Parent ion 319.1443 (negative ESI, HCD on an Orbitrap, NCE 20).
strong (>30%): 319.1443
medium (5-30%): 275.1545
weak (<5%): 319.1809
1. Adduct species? [M-H]-
2. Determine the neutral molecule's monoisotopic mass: 320.1525
3. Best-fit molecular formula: C20H20N2O2
4. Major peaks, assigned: 275.1545 C19H19N2-
5. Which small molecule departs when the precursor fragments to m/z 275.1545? CO2
6. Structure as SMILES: CCCCc1c(O)cc(-c2ccncc2)n(-c2ccccc2)c1=O
